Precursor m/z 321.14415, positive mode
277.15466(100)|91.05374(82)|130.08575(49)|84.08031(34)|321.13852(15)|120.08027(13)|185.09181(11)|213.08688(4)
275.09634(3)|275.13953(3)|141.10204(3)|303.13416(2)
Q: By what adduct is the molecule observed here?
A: [M+H]+
Q: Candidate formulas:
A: C16H20N2O5 (-1.1 ppm), C11H20F4N2O4 (+3.0 ppm), C11H23F3N2O3S (-4.0 ppm), C13H21FN2O6 (-4.7 ppm), C15H23F2O3P (+5.0 ppm); 25 CHNOPSFCl formulas within 5 ppm
Q: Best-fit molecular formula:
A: C16H20N2O5
Q: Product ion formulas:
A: 277.15466 C15H21N2O3+; 130.08575 C6H12NO2+; 120.08027 C8H10N+; 91.05374 C7H7+; 84.08031 C5H10N+
Q: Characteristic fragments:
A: 91.05374 = benzyl/tropylium
Q: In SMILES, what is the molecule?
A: CC1(C(=O)O)CCCN1C(=O)CNC(=O)OCc1ccccc1
Q: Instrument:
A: Orbitrap ID-X
Q: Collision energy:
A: NCE 15%
